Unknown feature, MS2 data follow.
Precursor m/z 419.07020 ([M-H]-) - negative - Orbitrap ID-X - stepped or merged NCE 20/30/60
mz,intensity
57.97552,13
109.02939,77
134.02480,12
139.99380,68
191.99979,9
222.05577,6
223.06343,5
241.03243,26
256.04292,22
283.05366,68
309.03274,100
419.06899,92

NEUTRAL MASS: 420.0780
FRAGMENTS: 309.03274 C16H9N2O3S-, 283.05366 C15H11N2O2S-, 134.02480 C7H4NO2-, 109.02939 C6H5O2-
FORMULA: C22H16N2O5S
GROUPS: amide, phenol, benzene ring, thiazole
SMILES: O=C(Nc1nc(-c2ccc(O)c(O)c2)c(-c2ccccc2)s1)c1ccc(O)c(O)c1
NAME: COH29
